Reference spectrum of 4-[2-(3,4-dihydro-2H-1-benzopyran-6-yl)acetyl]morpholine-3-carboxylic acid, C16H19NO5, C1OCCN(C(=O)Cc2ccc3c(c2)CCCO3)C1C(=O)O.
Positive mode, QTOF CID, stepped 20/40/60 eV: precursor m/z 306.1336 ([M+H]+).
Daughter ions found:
tall [>30%]: 147.081 [C10H11O+] 132.066 [C5H10NO3+]
medium [5-30%]: 86.060 [C4H8NO+] 91.055 [C7H7+] 119.050 [C8H7O+] 306.134 [C16H20NO5+]
Ion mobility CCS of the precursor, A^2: 172.4
